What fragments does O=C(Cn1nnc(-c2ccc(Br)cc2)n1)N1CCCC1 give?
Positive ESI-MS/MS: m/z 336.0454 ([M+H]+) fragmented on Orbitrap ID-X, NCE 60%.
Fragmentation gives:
intense (>30%): [84.080 55.054]
moderate (5-30%): [112.075 98.060 70.065]
faint (<5%): [127.086 56.013 42.034]
